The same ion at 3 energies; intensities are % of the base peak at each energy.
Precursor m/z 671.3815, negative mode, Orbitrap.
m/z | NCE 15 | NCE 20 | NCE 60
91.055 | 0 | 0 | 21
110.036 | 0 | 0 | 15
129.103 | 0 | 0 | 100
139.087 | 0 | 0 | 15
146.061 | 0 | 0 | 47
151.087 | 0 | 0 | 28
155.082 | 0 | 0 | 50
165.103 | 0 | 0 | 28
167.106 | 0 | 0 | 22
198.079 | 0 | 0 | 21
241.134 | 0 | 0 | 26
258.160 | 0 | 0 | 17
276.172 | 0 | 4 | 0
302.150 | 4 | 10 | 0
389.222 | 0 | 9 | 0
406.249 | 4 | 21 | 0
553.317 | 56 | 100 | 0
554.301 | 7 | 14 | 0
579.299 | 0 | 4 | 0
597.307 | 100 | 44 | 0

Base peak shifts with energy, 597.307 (C35H41N4O5-) first, then 129.103 (C6H13N2O-) at the top of the ramp.
- Adduct: [M-H]-
- Formula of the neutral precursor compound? C39H52N4O6
- SMILES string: CC(C)CC(NC(=O)C(Cc1ccccc1)CC(O)C(Cc1ccccc1)NC(=O)OC(C)(C)C)C(=O)NC(Cc1ccccc1)C(N)=O
